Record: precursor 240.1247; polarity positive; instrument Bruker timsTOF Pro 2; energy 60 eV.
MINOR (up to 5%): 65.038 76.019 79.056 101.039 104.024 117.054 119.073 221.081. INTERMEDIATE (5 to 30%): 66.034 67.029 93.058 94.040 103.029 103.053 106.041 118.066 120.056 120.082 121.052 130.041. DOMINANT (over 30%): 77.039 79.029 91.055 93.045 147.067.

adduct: [M+H]+
neutral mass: 239.1171
precursor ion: C13H14N5+
fragments: 147.067 C7H7N4+, 93.045 C5H5N2+, 77.039 C6H5+
diagnostic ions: 77.039 = phenyl
formula: C13H13N5
rdbe: 10
groups: aniline nitrogen; nitrile; benzene ring
smiles: c1cccc(NCCNc2nccnc2C#N)c1
